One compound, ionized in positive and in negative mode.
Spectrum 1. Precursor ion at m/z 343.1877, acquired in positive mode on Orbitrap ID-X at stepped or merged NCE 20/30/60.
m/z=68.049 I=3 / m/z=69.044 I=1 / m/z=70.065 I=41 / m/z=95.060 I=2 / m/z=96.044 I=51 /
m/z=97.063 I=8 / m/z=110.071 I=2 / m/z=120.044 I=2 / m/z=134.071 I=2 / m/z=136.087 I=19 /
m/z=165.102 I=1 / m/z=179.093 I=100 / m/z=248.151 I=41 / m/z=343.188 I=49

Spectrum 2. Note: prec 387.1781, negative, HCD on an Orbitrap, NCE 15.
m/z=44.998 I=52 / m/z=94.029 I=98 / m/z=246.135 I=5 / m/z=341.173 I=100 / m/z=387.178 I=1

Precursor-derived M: 342.1804 from 343.1877 as [M+H]+, 342.1799 from 387.1781 as [M+HCOO]-.
formula: C17H22N6O2
fragments: from the [M+HCOO]- precursor, 341.173 C17H21N6O2-, 246.135 C12H16N5O-, 94.029 C5H4NO-
smiles: Cc1nc2n(n1)CC(NC(=O)N1CCC(Oc3ccncc3)C1)CC2
